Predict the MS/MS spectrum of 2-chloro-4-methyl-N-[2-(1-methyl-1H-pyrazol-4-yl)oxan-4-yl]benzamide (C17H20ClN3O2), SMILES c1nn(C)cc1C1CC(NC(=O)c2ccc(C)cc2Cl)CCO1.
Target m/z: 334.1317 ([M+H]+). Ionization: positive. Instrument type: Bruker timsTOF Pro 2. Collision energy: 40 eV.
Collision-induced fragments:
S (> 30 %): m/z 121.0769 [C7H9N2+]	135.0925 [C8H11N2+]	147.0924 [C9H11N2+]	153.0110 [C8H6ClO+]	165.1030 [C9H13N2O+]
M (5–30 %): m/z 83.0612 [C4H7N2+]	94.0658 [C6H8N+]	95.0612 [C5H7N2+]	106.0660 [C7H8N+]	109.0766 [C6H9N2+]	125.0159 [C7H6Cl+]	132.0691
W (≤ 5 %): m/z 79.0551	80.0501 [C5H6N+]	83.0501 [C5H7O+]	108.0814 [C7H10N+]	120.0814 [C8H10N+]	137.1082 [C8H13N2+]
